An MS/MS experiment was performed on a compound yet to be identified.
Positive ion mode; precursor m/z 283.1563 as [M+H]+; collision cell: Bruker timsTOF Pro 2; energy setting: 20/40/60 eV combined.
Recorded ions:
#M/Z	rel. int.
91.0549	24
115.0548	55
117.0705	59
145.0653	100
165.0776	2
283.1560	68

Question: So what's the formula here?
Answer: C16H18N4O
Question: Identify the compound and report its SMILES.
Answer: C1CCc2c1cccc2C(=O)Nc1nnc(C2CC2)n1C
